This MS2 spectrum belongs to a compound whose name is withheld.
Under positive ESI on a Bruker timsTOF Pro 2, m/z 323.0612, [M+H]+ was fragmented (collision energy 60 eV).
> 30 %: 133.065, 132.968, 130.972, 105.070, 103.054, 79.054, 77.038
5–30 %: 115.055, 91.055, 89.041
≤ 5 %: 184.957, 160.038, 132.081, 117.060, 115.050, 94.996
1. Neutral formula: C15H15ClN2O2S
2. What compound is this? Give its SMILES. c12ccccc1CC(O)C2NC(=O)NCc1ccc(Cl)s1
3. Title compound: 1-[(5-chlorothiophen-2-yl)methyl]-3-[(1R,2S)-2-hydroxy-2,3-dihydro-1H-inden-1-yl]urea
